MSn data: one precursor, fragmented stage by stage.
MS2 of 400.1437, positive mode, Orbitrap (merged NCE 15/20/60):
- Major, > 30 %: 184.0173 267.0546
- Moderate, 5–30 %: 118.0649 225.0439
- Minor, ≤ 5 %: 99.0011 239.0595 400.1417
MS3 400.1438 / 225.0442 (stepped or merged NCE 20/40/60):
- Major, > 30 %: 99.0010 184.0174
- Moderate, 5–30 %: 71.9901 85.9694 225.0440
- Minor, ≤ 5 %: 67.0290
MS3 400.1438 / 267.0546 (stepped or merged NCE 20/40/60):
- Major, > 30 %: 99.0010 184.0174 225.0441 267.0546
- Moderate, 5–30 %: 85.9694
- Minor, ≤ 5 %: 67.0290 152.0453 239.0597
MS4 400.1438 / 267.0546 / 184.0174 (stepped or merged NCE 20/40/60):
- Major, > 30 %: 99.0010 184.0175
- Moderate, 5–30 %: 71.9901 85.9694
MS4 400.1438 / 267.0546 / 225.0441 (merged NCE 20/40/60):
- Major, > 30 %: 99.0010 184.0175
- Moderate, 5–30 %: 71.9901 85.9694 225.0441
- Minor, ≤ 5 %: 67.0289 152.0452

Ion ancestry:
C19H22N5O3S+, minus C11H13NO gives C8H9N4O2S+
C19H22N5O3S+, minus C9H11N gives C10H11N4O3S+, minus C2H2O gives C8H9N4O2S+
- which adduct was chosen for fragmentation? [M+H]+
- Elemental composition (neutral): C19H21N5O3S
- Assigned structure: Cn1c(=O)c2nc(SCC(=O)N3CCCc4ccccc43)n(C)c2n(C)c1=O
